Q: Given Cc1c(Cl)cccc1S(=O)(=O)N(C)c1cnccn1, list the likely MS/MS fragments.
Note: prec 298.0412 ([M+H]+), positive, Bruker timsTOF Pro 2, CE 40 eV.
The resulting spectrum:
mz,intensity,formula
109.0638,999,
80.0368,998,C4H4N2+
108.0560,206,C5H6N3+
125.0154,158,C7H6Cl+
79.0411,32,
131.0718,29,
79.0294,27,C4H3N2+
68.0369,21,
CCS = 164.6
